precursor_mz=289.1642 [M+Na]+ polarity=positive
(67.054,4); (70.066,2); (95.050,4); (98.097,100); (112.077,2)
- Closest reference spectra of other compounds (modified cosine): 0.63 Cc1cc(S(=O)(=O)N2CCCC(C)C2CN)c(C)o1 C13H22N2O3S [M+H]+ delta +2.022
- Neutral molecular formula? C13H22N4O2
- Annotated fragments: 98.097 C6H12N+; 95.050 C6H7O+; 67.054 C5H7+
- From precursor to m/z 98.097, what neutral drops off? C7H10N3NaO2
- Anyone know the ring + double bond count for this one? 5
- Deduced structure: CCCc1nc(CN(C)C2(C(N)=O)CCCC2)no1
- MS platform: Bruker timsTOF Pro 2
- CE: 60 eV
- Collision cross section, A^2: 169.2
